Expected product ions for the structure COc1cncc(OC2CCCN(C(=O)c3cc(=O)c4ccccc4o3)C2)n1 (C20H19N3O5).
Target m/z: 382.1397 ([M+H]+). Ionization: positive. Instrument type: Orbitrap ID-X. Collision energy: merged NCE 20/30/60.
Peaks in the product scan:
strong (>30%): 256.097
medium (5-30%): 82.065 89.038 121.028 131.049 159.044 228.102 382.140
weak (<5%): 55.054 117.034 127.050 129.045 136.076 147.044 173.023 202.050
